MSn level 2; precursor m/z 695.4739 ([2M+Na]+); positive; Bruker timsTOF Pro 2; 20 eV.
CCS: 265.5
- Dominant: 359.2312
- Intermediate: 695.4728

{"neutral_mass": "336.2413", "formula": "C19H32N2O3", "fragments": "359.2312 C19H32N2NaO3+", "rdbe": "5"}
